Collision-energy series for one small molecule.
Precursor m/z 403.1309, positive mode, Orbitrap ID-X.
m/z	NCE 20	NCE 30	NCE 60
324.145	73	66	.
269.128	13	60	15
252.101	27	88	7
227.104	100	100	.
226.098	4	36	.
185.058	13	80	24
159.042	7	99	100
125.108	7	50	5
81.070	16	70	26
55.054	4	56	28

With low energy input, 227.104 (C13H14F3+) is the prominent product ion; with high energy input, 159.042 (C8H6F3+) is.
1. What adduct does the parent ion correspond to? [M+H]+
2. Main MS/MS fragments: 324.145 C17H19F3N2O+; 227.104 C13H14F3+; 226.098 C13H13F3+; 185.058 C10H8F3+; 159.042 C8H6F3+; 125.108 C7H13N2+; 81.070 C6H9+; 55.054 C4H7+
3. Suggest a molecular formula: C18H21F3N2O3S
4. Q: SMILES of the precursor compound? CC(c1nc(C2(c3cccc(C(F)(F)F)c3)CCCCC2)no1)S(C)(=O)=O
